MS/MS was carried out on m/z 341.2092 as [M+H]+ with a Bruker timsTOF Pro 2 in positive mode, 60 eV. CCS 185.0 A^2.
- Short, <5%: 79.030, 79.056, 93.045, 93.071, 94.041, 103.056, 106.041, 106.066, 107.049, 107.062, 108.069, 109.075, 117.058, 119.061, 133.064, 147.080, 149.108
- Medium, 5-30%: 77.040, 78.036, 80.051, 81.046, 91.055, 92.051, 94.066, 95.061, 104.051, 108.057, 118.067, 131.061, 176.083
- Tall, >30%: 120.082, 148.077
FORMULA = C18H24N6O
GROUPS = amide; aniline nitrogen; piperidine; pyrrolidine; pyrazole
SMILES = Cc1cc(C2CCCN(C(=O)c3ccc(N4CCCC4)nn3)C2)n[nH]1
NAME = 3-[3-(5-methyl-1H-pyrazol-3-yl)piperidine-1-carbonyl]-6-(pyrrolidin-1-yl)pyridazine
